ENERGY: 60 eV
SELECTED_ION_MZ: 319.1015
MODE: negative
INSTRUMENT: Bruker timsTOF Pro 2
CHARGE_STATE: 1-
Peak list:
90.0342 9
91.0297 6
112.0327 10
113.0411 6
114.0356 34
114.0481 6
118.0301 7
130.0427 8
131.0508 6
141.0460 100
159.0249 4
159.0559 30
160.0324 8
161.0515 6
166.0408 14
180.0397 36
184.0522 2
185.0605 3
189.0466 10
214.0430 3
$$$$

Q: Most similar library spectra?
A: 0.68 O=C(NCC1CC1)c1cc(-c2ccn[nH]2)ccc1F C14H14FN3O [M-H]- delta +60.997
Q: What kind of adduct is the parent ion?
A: [M-H]-
Q: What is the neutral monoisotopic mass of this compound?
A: 320.1085
Q: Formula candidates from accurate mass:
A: C9H22ClFN4O3S (+0.8 ppm), C15H14F2N4O2 (+0.9 ppm), C10H14F6N4O (+5.0 ppm), C12H20F4O3S (+5.8 ppm), C9H19ClF2N4O4 (+7.8 ppm); 62 CHNOPSFCl formulas within 10 ppm
Q: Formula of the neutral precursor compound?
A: C15H14F2N4O2
Q: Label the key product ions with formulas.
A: 189.0466 C10H6FN2O-; 166.0408 C10H4N3-; 161.0515 C9H6FN2-; 159.0559 C9H7N2O-; 141.0460 C9H5N2-
Q: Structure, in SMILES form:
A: CC(C#N)CNC(=O)c1c[nH]nc1-c1cccc(OC(F)F)c1
